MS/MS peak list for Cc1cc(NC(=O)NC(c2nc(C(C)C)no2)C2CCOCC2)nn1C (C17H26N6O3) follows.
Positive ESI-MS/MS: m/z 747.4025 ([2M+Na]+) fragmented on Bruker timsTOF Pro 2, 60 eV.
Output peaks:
134.0701 59 C7H8N3+
206.0900 16 C8H13N3NaO2+
248.1377 100 C11H19N3NaO2+
273.1323 9 C12H18N4NaO2+
385.1961 96 C17H26N6NaO3+
Collision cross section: 283.0
